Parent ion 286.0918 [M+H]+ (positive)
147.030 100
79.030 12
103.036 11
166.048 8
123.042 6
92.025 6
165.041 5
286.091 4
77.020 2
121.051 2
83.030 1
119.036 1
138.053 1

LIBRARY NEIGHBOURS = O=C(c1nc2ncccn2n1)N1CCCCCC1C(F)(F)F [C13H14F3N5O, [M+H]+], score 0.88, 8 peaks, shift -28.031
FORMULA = C11H10F3N5O
RDBE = 8
SMILES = O=C(c1nc2ncccn2n1)N1CCC(C(F)(F)F)C1
NAME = 1-{[1,2,4]triazolo[1,5-a]pyrimidine-2-carbonyl}-3-(trifluoromethyl)pyrrolidine
INSTRUMENT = Bruker timsTOF Pro 2
COLLISION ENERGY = 40 eV
CCS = 157.5
